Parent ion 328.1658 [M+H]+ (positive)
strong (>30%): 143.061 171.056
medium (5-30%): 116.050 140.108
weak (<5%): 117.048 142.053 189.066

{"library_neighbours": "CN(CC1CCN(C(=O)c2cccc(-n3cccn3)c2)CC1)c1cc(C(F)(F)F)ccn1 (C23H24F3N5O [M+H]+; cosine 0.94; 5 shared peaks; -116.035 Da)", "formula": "C18H21N3O3", "fragments": "171.056 C10H7N2O+; 143.061 C9H7N2+; 142.053 C9H6N2+; 140.108 C8H14NO+; 116.050 C8H6N+", "smiles": "O=C(O)CCC1CCCCN1C(=O)c1cccc(-n2cccn2)c1", "instrument": "Bruker timsTOF Pro 2", "collision_energy": "40 eV", "ccs": "176.3"}
